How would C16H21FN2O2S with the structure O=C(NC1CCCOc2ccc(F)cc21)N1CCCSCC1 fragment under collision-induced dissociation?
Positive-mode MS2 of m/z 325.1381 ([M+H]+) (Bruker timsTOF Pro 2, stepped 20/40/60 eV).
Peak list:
mz: 75.026; abundance: 4
mz: 90.037; abundance: 11
mz: 101.042; abundance: 8
mz: 109.045; abundance: 57
mz: 118.069; abundance: 100
mz: 125.040; abundance: 14
mz: 137.077; abundance: 10
mz: 144.048; abundance: 30
mz: 161.075; abundance: 34
mz: 165.072; abundance: 69
mz: 325.139; abundance: 4
CCS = 173.1
